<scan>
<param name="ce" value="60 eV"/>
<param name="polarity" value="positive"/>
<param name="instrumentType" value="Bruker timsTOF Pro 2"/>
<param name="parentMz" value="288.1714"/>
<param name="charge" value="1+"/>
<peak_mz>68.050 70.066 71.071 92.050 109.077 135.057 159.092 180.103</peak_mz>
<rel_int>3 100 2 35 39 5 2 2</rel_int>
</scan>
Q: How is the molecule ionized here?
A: [M+H]+
Q: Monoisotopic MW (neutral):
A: 287.1634
Q: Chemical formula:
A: C16H21N3O2
Q: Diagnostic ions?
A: 70.066 = pyrrolinium (proline/pyrrolidine immonium)
Q: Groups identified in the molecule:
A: amide; pyridine; pyrrolidine
Q: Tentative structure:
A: Cc1cccc(NC(=O)C2CCCN2C(=O)CC2CC2)n1
